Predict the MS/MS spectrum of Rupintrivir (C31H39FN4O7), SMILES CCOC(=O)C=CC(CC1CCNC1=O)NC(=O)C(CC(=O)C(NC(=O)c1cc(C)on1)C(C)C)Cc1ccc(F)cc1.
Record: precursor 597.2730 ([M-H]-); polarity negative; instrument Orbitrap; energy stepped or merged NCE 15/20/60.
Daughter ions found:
514.234 233
288.103 39
255.038 23
185.033 63
181.098 199
124.064 25
82.030 999
